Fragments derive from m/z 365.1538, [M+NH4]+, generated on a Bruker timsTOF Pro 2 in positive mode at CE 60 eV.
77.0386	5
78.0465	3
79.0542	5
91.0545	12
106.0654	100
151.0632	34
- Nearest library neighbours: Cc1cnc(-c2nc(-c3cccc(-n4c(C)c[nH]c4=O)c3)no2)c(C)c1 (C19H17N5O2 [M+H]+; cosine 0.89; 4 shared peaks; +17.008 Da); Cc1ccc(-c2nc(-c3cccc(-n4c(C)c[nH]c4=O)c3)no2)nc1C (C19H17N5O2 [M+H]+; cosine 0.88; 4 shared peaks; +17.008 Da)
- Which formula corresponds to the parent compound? C18H21NO4S
- For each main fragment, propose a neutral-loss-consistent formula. 151.0632 C8H9NO2+, 106.0654 C7H8N+, 91.0545 C7H7+
- SMILES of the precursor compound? CC(C)(C)c1ccccc1S(=O)(=O)Nc1cccc(CC(=O)O)c1
- Which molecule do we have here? 2-[3-(2-tert-butylbenzenesulfonamido)phenyl]acetic acid
